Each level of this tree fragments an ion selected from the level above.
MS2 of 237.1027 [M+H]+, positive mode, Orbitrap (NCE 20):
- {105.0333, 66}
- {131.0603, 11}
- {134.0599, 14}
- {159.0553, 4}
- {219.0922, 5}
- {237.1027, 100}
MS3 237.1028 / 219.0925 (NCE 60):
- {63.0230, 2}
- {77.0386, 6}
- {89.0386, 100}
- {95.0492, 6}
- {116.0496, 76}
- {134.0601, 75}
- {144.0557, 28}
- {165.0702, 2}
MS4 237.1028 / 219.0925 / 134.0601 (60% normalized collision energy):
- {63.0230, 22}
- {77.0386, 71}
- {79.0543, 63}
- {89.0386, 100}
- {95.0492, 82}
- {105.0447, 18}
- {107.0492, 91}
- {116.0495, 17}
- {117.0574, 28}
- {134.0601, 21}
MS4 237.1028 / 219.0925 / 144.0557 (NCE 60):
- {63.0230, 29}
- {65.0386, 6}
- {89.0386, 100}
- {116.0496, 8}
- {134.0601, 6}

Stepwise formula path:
C15H13N2O+, minus H2O gives C15H11N2+
Neutral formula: C15H12N2O. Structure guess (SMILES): O=C(Nc1ccc2[nH]ccc2c1)c1ccccc1. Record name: N-(1H-indol-5-yl)benzamide.
